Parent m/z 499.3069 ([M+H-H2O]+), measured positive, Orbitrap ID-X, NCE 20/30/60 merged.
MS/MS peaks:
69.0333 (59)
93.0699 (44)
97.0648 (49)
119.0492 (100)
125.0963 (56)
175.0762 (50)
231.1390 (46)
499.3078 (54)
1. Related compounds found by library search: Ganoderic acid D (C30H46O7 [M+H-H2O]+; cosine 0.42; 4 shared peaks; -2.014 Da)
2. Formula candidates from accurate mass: C24H40N10OS (-1.0 ppm), C25H46Cl2N6O (-1.6 ppm), C26H49ClF3O2P (-1.7 ppm), C20H43ClF2N8O3 (-2.5 ppm), C30H44O7 (+2.9 ppm); 78 CHNOPSFCl formulas within 5 ppm
3. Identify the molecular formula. C30H44O7
4. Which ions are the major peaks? 231.1390 C15H19O2+, 175.0762 C11H11O2+, 125.0963 C8H13O+, 119.0492 C8H7O+, 97.0648 C6H9O+, 93.0699 C7H9+, 69.0333 C4H5O+
5. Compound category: Prenol lipids / Triterpenoids
6. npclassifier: Terpenoids > Triterpenoids > Lanostane, Tirucallane and Euphane triterpenoids
7. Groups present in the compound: carboxylic acid, ketone, alcohol, steroid-type tetracycle
8. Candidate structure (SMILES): CC(CC(=O)CC(C)C1CC(O)C2(C)C3=C(C(=O)CC12C)C1(C)CCC(=O)C(C)(C)C1CC3O)C(=O)O
9. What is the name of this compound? Ganoderic acid A
10. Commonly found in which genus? Ganoderma
